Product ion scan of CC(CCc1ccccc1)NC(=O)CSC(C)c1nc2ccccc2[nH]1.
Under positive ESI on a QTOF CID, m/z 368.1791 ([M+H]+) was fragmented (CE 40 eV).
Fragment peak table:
MINOR, <5%: 92.0494 [C6H6N+] 119.0607 [C7H7N2+]
INTERMEDIATE, 5-30%: 91.0544 [C7H7+] 143.0604 [C9H7N2+] 179.0458 219.0594 [C11H11N2OS+]
DOMINANT, >30%: 145.0767 [C9H9N2+] 177.0489 [C9H9N2S+]
CCS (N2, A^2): 190.6
